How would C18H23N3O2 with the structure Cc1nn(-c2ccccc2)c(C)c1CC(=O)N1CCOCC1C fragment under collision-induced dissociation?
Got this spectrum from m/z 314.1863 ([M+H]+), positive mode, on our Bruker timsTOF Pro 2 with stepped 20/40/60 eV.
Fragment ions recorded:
STRONG (over 30%) | 185.1079 314.1870
MEDIUM (5 to 30%) | 130.0655 143.0718 144.0813 213.1030
WEAK (up to 5%) | 77.0386 118.0660 128.0518 168.0808 169.0783 170.0871 171.0919
